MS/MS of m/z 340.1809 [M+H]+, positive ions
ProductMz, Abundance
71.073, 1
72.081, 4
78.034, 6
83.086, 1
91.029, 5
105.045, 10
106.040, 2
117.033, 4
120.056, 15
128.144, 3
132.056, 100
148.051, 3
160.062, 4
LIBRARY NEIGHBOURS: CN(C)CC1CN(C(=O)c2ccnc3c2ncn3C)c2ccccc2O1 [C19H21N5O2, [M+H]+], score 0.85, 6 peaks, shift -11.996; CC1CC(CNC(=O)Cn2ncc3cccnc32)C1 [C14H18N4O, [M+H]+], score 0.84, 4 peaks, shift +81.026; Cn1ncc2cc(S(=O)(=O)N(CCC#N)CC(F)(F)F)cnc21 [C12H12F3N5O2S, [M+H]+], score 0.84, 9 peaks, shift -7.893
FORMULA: C15H25N5O2S
FRAGMENTS: 132.056 C7H6N3+; 120.056 C6H6N3+; 72.081 C4H10N+
RDBE: 6
SMILES: CC(C)CC(CN(C)C)NS(=O)(=O)c1cnc2c(cnn2C)c1
INSTRUMENT: Bruker timsTOF Pro 2
COLLISION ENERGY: 60 eV
CCS: 180.2
